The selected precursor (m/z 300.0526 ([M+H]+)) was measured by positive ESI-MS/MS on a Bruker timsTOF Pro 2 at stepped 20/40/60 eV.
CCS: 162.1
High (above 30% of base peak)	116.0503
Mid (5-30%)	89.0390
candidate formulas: C11H8F3N5S (+0.2 ppm), C7H12Cl2FN7O (-3.7 ppm), C11H13F4NS2 (+9.3 ppm); 53 CHNOPSFCl formulas within 10 ppm
formula: C11H8F3N5S
rdbe: 9
groups: nitrile, thioether, benzene ring, trifluoromethyl
smiles: c1(C#N)ccc(CSc2nnnn2CC(F)(F)F)cc1
